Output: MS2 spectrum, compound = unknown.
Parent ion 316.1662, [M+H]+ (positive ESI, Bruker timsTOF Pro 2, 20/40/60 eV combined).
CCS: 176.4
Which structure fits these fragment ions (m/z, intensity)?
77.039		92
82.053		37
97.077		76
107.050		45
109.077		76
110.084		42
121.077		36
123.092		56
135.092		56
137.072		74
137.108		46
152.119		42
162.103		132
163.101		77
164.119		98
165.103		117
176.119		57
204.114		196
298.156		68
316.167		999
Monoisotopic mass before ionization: 315.1583. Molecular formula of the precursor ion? C17H22N3O3+. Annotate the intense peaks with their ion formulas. 204.114 C11H14N3O+, 165.103 C9H13N2O+, 164.119 C9H14N3+, 162.103 C9H12N3+, 77.039 C6H5+. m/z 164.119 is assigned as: C9H14N3+. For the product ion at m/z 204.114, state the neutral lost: C6H8O2. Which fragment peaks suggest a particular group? 77.039 = phenyl. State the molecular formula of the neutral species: C17H21N3O3. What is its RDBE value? 9. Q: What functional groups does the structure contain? amide; benzene ring; imidazole. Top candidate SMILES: CCn1ccnc1C1OCCC1NC(=O)COc1ccccc1.
